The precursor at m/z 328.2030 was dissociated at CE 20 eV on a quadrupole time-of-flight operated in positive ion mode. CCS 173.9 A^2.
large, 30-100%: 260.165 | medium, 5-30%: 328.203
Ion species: [M+H]+
Assigned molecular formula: C19H25N3O2
Determine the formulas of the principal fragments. 260.165 C16H22NO2+
In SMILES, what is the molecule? O=C(COCCc1ccccc1)N1CCCCC1Cn1cccn1
Title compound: 2-(2-phenylethoxy)-1-{2-[(1H-pyrazol-1-yl)methyl]piperidin-1-yl}ethan-1-one
